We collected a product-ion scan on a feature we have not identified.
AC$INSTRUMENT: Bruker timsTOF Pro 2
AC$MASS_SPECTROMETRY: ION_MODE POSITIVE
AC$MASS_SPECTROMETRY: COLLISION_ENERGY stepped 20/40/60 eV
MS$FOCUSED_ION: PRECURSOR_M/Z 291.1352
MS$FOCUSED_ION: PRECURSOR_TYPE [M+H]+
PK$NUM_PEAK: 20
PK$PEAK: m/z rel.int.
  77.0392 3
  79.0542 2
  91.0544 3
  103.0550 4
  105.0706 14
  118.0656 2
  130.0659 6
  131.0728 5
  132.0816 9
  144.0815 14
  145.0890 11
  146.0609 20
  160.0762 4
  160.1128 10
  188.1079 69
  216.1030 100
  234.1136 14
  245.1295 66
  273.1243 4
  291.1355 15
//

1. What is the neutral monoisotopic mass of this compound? 290.1267
2. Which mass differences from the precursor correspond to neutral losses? CH2O2 (formic acid (or H2O + CO)) to 245.1295, C2H5NO2 (glycine) to 216.1030
3. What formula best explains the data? C15H18N2O4
4. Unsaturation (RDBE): 8
5. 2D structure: Cc1cc(C)cc(N2CCC(C(=O)NCC(=O)O)C2=O)c1
6. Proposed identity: 2-{[1-(3,5-dimethylphenyl)-2-oxopyrrolidin-3-yl]formamido}acetic acid
